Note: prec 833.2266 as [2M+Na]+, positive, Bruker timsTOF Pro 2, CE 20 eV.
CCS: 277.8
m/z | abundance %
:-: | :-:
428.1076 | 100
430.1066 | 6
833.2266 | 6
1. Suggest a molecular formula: C19H23N3O3S2
2. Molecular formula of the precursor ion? C38H46N6NaO6S4+
3. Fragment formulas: 428.1076 C19H23N3NaO3S2+
4. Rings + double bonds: 10
